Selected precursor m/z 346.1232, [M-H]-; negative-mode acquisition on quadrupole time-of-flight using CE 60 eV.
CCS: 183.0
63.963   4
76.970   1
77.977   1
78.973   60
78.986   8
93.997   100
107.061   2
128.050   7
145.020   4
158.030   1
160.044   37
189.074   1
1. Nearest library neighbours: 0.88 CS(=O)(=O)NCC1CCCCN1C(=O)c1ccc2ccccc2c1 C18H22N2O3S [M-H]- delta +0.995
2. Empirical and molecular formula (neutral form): C17H21N3O3S
3. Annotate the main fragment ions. 160.044 C6H10NO2S-; 145.020 C5H7NO2S-; 93.997 CH4NO2S-; 78.986 CH3O2S-; 78.973 HNO2S-; 63.963 O2S-
4. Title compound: N-[(2-methanesulfonamidocyclopentyl)methyl]isoquinoline-1-carboxamide
5. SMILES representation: CS(=O)(=O)NC1CCCC1CNC(=O)c1nccc2ccccc12
